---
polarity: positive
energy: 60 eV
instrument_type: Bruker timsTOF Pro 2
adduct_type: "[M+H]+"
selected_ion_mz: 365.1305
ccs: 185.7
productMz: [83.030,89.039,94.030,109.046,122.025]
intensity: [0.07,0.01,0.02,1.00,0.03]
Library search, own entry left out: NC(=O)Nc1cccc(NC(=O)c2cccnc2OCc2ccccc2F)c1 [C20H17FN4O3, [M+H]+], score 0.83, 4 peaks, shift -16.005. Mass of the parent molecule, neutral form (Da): 364.1223. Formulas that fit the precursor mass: C16H21ClN6S (-1.3 ppm), C21H17FN2O3 (+2.5 ppm), C10H17FN8O6 (-6.3 ppm), C17H26Cl2O4 (+6.6 ppm), C18H18F6O (-8.1 ppm); 114 CHNOPSFCl formulas within 10 ppm. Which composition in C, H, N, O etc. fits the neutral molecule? C21H17FN2O3. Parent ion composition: C21H18FN2O3+. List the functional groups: amide; benzene ring; pyridine; aryl fluoride. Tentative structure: O=C(Nc1ccc2c(c1)COC2)c1cccnc1OCc1ccccc1F.
